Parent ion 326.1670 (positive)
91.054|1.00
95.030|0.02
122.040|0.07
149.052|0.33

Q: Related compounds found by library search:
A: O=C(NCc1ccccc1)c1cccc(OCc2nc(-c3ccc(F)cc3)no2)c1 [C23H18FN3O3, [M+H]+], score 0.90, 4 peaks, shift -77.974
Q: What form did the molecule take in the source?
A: [M+H]+
Q: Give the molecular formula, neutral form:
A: C19H20FN3O
Q: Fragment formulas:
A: 149.052 C8H6FN2+; 91.054 C7H7+
Q: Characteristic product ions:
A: 91.054 = benzyl/tropylium
Q: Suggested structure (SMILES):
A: CCCC(C(=O)NCc1nc2cc(F)ccc2[nH]1)c1ccccc1
Q: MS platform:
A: Bruker timsTOF Pro 2
Q: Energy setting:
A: 60 eV
Q: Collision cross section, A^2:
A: 183.2
